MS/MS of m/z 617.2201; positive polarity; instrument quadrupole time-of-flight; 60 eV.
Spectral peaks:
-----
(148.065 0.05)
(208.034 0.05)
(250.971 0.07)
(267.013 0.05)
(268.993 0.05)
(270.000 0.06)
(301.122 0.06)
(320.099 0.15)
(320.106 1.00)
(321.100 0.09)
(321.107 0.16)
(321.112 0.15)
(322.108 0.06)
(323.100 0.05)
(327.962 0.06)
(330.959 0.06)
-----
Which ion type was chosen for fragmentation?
[2M+Na]+
Which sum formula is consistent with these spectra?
C13H19N3O3S
